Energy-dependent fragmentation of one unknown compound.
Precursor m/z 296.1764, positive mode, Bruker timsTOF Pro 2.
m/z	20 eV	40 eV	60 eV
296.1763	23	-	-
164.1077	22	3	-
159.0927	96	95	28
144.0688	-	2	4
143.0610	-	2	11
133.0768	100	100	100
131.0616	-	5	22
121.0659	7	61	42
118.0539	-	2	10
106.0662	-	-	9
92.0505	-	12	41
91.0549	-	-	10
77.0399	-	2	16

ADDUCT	[M+H]+
FORMULA	C18H21N3O
SMILES	CC(NCc1cccc(CO)c1)c1nc2ccccc2n1C
